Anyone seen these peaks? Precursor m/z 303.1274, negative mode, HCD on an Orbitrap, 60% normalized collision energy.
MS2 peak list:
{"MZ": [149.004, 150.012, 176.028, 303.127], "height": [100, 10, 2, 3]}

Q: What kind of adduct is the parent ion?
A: [M-H]-
Q: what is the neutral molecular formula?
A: C15H20N4OS
Q: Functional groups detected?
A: tertiary amine, pyridine, pyrrolidine, thiazole
Q: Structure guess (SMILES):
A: c1cc2sc(NC3CCN(C4CCOCC4)C3)nc2cn1
